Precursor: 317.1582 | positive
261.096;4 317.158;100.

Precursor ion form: [M+H]+. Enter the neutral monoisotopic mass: 316.1511. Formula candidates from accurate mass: C16H25FO3S (+0.3 ppm), C14H19F3N4O (-0.5 ppm), C14H27F3S2 (+0.9 ppm), C13H26F2O4S (-3.4 ppm); 20 CHNOPSFCl formulas within 5 ppm. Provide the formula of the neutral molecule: C14H19F3N4O. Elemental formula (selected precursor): C14H20F3N4O+. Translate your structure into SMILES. CC(C)(C)NC(=O)C1CCN(c2cc(C(F)(F)F)ncn2)C1. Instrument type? Orbitrap ID-X. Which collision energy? NCE 20%.
